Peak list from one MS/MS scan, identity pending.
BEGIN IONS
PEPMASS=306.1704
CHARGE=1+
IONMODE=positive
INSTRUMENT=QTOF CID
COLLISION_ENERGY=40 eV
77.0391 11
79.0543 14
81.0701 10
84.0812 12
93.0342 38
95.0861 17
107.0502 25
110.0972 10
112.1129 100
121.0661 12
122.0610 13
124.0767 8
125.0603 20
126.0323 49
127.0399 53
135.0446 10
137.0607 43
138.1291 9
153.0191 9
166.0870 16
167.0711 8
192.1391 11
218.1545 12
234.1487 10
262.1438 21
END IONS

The [M+H]+ assignment implies a neutral mass of 306.1704 - 1.0073 = 305.1631 Da.
Formula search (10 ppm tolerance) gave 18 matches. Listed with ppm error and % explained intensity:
C17H23NO4 +1.4 ppm, 100%
C11H24N5O3P +4.7 ppm, 98%
C10H20FN7O3 +6.4 ppm, 98%
C17H23NO4 explains the most fragment signal, so it is taken as the formula (+1.4 ppm, 7 rings plus double bonds).
Subformula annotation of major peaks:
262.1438 C15H20NO3+, loss of C2H4O
127.0399 C6H7O3+, loss of C11H17NO
112.1129 C7H14N+, loss of C10H10O4
107.0502 C7H7O+, loss of C10H17NO3
93.0342 C6H5O+, loss of C11H19NO3
Annotation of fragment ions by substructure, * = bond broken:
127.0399 *c1cc(=O)c(OC)co1
112.1129 *C1N(*)CCCC1(C)C
Record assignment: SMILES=C=CCC1N(C(=O)c2cc(=O)c(OC)co2)CCCC1(C)C; formula=C17H23NO4
